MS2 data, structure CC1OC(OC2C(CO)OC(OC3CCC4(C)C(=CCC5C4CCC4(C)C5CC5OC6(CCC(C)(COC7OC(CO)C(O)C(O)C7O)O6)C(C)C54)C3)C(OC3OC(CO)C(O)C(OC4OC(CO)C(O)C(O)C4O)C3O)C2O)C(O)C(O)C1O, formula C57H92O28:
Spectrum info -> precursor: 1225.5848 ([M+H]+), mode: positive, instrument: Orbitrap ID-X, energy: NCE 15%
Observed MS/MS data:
  309.118 ... 23
  413.306 ... 18
  431.316 ... 100
  593.368 ... 15
